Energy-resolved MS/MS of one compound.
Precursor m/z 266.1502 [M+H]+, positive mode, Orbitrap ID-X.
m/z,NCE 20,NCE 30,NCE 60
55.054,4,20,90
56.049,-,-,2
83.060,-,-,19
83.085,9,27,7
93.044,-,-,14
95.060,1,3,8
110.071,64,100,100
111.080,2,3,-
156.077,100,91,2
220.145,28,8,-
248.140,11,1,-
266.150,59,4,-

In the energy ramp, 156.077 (C6H10N3O2+) starts as the base peak and 110.071 (C5H8N3+) ends as it.
FRAGMENTS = 248.140 C13H18N3O2+; 220.145 C12H18N3O+; 156.077 C6H10N3O2+; 110.071 C5H8N3+; 93.044 C5H5N2+; 83.085 C6H11+; 83.060 C4H7N2+; 55.054 C4H7+
FORMULA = C13H19N3O3
SMILES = CC1(C)CC(C(=O)NC(Cc2cnc[nH]2)C(=O)O)C1
